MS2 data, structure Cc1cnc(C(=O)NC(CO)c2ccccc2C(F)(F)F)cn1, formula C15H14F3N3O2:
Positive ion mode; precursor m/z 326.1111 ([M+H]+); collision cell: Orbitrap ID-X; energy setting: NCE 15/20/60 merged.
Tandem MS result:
111.0549 ... 100
138.0661 ... 83 = C6H8N3O+
141.0507 ... 40 = C8H7F2+
139.0501 ... 30
188.0682 ... 25 = C9H9F3N+
91.0538 ... 23 = C7H7+
168.0619 ... 19 = C9H8F2N+
266.0925 ... 18 = C15H12N3O2+
308.1007 ... 16 = C15H13F3N3O+
148.0555 ... 15
326.1114 ... 14 = C15H15F3N3O2+
66.0335 ... 14
119.0489 ... 8 = C8H7O+
120.0555 ... 6 = C6H6N3+
147.0440 ... 6 = C9H7O2+
169.0458 ... 6 = C9H7F2O+
52.0179 ... 5
268.0883 ... 4 = C15H11FN3O+
121.0443 ... 3
128.0491 ... 3
